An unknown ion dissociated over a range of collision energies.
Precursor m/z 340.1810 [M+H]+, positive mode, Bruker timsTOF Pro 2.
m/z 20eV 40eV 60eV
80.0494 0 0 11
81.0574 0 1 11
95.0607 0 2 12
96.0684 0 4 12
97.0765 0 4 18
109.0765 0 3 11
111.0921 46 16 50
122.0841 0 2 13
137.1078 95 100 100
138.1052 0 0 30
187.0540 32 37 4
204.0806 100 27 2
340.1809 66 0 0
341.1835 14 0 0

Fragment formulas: 137.1078 C8H13N2+; 122.0841 C7H10N2+; 111.0921 C6H11N2+; 109.0765 C6H9N2+; 97.0765 C5H9N2+; 96.0684 C5H8N2+; 95.0607 C5H7N2+; 80.0494 C5H6N+. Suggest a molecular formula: C15H25N5O2S. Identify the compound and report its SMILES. CCn1nc(C)c(S(=O)(=O)NC(C)c2c(C)nn(C)c2C)c1C.
